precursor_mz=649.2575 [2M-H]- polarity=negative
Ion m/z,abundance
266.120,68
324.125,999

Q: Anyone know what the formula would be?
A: C16H20FNO5
Q: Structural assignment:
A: CCOc1cc(C(=O)N2CC(C)C(F)C2)ccc1OCC(=O)O
Q: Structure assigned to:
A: rac-2-{2-ethoxy-4-[(3R,4R)-3-fluoro-4-methylpyrrolidine-1-carbonyl]phenoxy}acetic acid
Q: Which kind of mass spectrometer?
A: Bruker timsTOF Pro 2
Q: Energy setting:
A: 20 eV
Q: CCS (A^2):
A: 239.8
